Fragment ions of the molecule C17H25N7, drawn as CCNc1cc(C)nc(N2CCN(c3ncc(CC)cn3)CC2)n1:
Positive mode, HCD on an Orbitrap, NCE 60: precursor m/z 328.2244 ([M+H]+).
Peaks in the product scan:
179.1292;100 [C9H15N4+] 150.1025;68 [C8H12N3+] 151.0978;14 [C7H11N4+] 176.1183;9 [C10H14N3+] 205.1449;6 [C11H17N4+] 135.0790;6 [C7H9N3+] 136.0869;6 [C7H10N3+]
